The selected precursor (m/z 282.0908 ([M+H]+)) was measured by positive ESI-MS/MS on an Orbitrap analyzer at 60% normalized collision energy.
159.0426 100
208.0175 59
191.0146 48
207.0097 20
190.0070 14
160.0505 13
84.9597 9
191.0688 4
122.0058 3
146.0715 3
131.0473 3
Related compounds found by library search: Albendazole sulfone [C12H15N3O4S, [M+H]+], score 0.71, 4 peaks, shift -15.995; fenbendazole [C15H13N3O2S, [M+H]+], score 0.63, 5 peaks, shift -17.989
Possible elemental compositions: C6H14F3N3O6 (+0.2 ppm), C12H15N3O3S (+0.4 ppm), C10H17FNO5P (+2.4 ppm), C12H13ClFN5 (-2.9 ppm), C7H16ClN7OS (+3.4 ppm); 15 CHNOPSFCl formulas within 5 ppm
What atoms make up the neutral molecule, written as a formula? C12H15N3O3S
Class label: Organoheterocyclic compounds > Benzimidazoles
Compound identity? Ricobendazole
Top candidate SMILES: [nH]1c(NC(=O)OC)nc2ccc([S+]([O-])CCC)cc12
Occurrence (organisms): Penicillium solitum
